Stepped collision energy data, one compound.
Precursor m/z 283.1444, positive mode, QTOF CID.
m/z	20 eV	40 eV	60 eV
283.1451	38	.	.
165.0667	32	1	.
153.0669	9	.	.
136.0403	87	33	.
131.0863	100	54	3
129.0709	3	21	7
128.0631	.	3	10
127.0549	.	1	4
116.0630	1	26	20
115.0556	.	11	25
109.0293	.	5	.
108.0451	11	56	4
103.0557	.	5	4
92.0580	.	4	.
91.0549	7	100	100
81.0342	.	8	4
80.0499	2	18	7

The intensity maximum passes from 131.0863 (C10H11+) at low energy to 91.0549 (C7H7+) at high energy.
1. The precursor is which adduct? [M+H]+
2. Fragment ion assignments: 165.0667 C8H9N2O2+; 136.0403 C7H6NO2+; 131.0863 C10H11+; 129.0709 C10H9+; 128.0631 C10H8+; 116.0630 C9H8+; 115.0556 C9H7+; 108.0451 C6H6NO+
3. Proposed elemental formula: C17H18N2O2
4. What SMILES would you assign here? O=C(NCC1CC1c1ccccc1)c1ocnc1C1CC1
